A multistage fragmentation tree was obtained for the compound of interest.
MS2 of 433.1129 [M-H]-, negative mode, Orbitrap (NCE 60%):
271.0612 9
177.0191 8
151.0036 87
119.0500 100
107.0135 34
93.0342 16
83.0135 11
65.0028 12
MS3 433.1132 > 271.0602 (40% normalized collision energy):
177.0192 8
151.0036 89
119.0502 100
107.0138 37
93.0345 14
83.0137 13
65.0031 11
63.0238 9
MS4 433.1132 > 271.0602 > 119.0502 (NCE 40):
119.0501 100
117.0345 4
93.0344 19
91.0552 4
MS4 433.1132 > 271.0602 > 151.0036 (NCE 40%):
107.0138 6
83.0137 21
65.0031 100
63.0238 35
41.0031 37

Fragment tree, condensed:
C21H21O10- -(C6H10O5)-> C15H11O5- -(C7H4O4)-> C8H7O-
C21H21O10- -(C6H10O5)-> C15H11O5- -(C8H8O)-> C7H3O4-
{"formula": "C21H22O10", "class": "Flavonoid glycosides", "smiles": "O=C1CC(c2ccc(O)cc2)Oc2cc(OC3OC(CO)C(O)C(O)C3O)cc(O)c21", "name": "Prunin", "reported_from": "Prunus avium, Prunus davidiana, Prunus persica, Viscum coloratum, among others"}
